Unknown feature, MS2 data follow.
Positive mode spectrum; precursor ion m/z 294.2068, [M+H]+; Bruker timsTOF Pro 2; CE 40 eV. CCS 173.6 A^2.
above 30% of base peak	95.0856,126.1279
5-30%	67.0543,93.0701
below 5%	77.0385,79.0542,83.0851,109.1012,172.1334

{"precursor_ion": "C17H28NO3+", "formula": "C17H27NO3", "groups": "carboxylic acid, amide", "smiles": "O=C(NC(CC1CCCCC1)C(=O)O)C1CCC2CC2C1"}
